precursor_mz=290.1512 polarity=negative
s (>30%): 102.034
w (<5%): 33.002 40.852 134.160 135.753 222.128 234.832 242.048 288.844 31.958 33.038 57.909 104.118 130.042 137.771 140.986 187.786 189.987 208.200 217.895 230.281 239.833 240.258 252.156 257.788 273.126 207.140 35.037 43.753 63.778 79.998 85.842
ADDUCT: [M-H]-
FORMULA: C15H21N3O3
FRAGMENTS: 102.034 C7H4N-
SMILES: COCC(C)(O)CNC(=O)NC(C)c1cccc(C#N)c1
NAME: 1-[1-(3-cyanophenyl)ethyl]-3-(2-hydroxy-3-methoxy-2-methylpropyl)urea
INSTRUMENT: Bruker timsTOF Pro 2
COLLISION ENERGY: 60 eV
CCS: 173.7
